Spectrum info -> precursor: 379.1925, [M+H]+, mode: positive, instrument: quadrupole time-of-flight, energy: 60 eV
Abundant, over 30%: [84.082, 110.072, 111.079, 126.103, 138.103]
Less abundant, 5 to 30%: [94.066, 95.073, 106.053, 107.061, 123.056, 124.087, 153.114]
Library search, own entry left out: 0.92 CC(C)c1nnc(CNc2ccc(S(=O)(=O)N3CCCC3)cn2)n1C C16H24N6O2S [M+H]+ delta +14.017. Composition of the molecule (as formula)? C17H26N6O2S. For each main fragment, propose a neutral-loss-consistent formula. 153.114 C7H13N4+, 138.103 C7H12N3+, 126.103 C6H12N3+, 124.087 C6H10N3+, 110.072 C5H8N3+, 107.061 C6H7N2+, 106.053 C6H6N2+, 84.082 C5H10N+. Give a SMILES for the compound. CC(C)c1nnc(CNc2ccc(S(=O)(=O)N3CCCCC3)cn2)n1C.
